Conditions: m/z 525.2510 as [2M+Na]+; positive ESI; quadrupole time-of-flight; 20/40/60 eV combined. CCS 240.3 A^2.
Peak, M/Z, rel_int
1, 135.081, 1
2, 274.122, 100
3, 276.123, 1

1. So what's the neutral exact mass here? 251.1322
2. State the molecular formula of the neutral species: C14H18FNO2
3. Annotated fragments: 274.122 C14H18FNNaO2+
4. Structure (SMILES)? C1CCCCC1NC(=O)c1ccc(OC)c(F)c1
5. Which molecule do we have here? N-cyclohexyl-3-fluoro-4-methoxybenzamide
